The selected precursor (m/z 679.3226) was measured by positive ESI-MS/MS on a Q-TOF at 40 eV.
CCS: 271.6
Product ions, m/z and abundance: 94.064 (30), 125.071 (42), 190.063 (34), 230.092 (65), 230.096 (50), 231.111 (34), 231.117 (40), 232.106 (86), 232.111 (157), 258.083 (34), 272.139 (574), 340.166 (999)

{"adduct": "[2M+H]+", "formula": "C19H21N3O3", "smiles": "O=C(Nc1ccc(OCc2noc(C3CC3)n2)cc1)C1CC=CCC1"}
